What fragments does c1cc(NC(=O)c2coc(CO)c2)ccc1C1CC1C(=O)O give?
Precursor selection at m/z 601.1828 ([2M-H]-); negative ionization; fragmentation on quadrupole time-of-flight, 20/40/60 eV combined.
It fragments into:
{300.0885, 100.0}
{270.0783, 2.7}
{256.0978, 5.3}
{226.0879, 23.9}
Collision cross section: 230.4
